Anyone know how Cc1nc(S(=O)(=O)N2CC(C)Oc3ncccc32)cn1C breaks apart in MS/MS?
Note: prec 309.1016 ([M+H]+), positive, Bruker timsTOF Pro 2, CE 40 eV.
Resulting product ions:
95.037 100
101.017 9 (C3H5N2S+)
109.053 17
120.045 9 (C7H6NO+)
121.040 16 (C6H5N2O+)
123.068 12
149.072 15 (C8H9N2O+)
150.079 31 (C8H10N2O+)
